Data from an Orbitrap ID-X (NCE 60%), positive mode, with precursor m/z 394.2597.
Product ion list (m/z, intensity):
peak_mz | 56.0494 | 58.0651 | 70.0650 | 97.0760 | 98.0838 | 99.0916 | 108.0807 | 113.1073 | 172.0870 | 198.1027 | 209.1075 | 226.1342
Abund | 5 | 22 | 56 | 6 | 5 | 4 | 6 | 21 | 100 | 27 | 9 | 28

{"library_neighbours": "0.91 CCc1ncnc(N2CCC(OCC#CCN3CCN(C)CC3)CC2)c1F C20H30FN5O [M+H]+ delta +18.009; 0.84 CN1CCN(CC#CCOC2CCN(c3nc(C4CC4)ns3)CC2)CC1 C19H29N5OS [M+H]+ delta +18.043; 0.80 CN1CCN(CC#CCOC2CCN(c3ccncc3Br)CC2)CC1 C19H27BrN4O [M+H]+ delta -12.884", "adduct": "[M+H]+", "neutral_mass": "393.2529", "formula": "C23H31N5O", "smiles": "CN1CCN(CC#CCOC2CCN(c3nc4c(cc3C#N)CCC4)CC2)CC1"}
